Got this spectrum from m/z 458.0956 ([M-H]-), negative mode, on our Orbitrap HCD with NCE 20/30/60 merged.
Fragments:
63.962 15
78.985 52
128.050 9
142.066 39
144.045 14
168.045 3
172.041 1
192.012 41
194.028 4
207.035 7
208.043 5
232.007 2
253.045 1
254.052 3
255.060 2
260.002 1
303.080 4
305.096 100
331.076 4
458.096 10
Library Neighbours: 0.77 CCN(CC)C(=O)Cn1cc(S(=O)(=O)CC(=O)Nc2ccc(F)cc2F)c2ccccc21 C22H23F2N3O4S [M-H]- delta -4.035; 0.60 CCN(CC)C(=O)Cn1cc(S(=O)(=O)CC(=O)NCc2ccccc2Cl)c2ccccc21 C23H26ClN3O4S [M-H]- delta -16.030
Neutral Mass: 459.1020
Candidate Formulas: C11H25Cl2F2N7O4S (-1.1 ppm), C15H21F4N5O3S2 (+1.5 ppm), C22H22ClN3O4S (+2.0 ppm), C14H18ClF4N7O4 (-3.5 ppm), C17H23Cl2N7O2S (+3.9 ppm); 170 CHNOPSFCl formulas within 5 ppm
Formula: C22H22ClN3O4S
Groups: amide, sulfone, benzene ring, indole, pyrrolidine, aryl chloride
Smiles: O=C(CS(=O)(=O)c1cn(CC(=O)N2CCCC2)c2ccccc12)Nc1cccc(Cl)c1
